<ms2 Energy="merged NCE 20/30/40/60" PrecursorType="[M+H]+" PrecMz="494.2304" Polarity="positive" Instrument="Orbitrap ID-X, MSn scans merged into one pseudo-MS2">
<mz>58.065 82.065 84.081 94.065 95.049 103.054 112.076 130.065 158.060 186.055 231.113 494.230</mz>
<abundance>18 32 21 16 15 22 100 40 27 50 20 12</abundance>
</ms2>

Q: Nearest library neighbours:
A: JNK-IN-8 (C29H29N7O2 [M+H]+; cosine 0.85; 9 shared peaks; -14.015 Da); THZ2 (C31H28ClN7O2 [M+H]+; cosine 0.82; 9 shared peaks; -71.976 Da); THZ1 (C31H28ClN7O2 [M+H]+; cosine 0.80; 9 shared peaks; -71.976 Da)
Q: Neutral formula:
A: C28H27N7O2
Q: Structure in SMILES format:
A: CN(C)CC=CC(=O)Nc1cccc(C(=O)Nc2ccc(Nc3nccc(-c4cccnc4)n3)cc2)c1
Q: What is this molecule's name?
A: JNK-IN-7
